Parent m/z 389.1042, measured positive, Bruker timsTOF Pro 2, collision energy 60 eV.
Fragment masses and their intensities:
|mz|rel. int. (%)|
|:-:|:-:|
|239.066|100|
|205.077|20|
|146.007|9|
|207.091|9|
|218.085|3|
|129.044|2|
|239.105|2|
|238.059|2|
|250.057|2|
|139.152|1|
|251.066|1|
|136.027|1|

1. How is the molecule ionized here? [M+Na]+
2. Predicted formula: C19H18N4O2S
3. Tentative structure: CNC(=O)NC(=O)CCSc1nnc(-c2ccccc2)c2ccccc12
